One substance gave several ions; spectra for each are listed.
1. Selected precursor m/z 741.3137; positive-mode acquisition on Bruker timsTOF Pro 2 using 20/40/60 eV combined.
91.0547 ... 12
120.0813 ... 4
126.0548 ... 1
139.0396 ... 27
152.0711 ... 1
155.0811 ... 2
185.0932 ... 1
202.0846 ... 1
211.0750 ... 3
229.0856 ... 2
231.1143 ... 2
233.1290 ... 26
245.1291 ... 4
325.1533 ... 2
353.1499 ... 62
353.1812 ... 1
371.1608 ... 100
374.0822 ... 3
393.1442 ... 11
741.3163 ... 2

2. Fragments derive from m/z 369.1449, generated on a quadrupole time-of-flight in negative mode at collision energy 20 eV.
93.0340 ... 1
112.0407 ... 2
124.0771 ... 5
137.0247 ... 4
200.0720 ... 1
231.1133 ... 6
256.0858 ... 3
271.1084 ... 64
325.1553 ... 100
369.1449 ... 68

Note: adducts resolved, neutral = 370.1532 from 741.3137 as [2M+H]+; 370.1522 from 369.1449 as [M-H]-.
FORMULA: C20H22N2O5
FRAGMENTS: from the [M-H]- precursor, 325.1553 C19H21N2O3-, 256.0858 C14H12N2O3-, 231.1133 C13H15N2O2-, 137.0247 C7H5O3-, 124.0771 C7H10NO-
SMILES: Cc1oc(CN(C)C(=O)C2CC(=O)N(Cc3ccccc3)C2)cc1C(=O)O
